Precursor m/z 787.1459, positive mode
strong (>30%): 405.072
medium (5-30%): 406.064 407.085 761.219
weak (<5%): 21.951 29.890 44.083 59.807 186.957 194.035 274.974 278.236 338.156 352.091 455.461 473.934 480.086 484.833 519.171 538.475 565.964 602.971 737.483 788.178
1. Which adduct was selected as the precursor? [2M+Na]+
2. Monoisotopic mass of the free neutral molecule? 382.0799
3. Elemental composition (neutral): C17H16F2N2O4S
4. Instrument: Bruker timsTOF Pro 2
5. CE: stepped 20/40/60 eV
6. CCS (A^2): 244.0
